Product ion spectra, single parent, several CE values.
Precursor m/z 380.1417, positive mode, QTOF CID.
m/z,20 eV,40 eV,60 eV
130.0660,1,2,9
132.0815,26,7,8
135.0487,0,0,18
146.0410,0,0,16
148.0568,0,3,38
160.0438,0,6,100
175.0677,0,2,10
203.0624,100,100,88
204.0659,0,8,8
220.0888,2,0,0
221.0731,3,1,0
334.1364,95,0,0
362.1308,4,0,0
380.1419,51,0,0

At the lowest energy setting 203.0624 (C11H8FN2O+) is the base peak; at the highest, 160.0438 (C9H5FN2+) is.
Adduct: [M+H]+
Fragments: 334.1364 C20H17FN3O+; 203.0624 C11H8FN2O+; 160.0438 C9H5FN2+; 146.0410 C9H5FN+
Formula: C21H18FN3O3
Smiles: c1(C)cc(F)ccc1-n1ccc(C(=O)N2Cc3ccccc3CC2C(=O)O)n1
